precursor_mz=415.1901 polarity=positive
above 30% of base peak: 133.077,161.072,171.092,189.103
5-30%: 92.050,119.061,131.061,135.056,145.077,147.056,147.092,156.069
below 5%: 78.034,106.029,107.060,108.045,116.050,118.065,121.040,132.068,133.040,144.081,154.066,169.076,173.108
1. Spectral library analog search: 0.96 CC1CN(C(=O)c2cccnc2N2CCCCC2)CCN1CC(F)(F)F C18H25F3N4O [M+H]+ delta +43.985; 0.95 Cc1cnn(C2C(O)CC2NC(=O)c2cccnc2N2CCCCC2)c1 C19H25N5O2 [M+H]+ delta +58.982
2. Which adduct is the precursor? [M+H]+
3. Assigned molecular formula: C22H27ClN4O2
4. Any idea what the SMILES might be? CCN(CC(=O)NCc1ccc(Cl)cc1)C(=O)c1cccnc1N1CCCCC1
5. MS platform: Bruker timsTOF Pro 2
6. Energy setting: 60 eV
7. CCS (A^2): 194.5
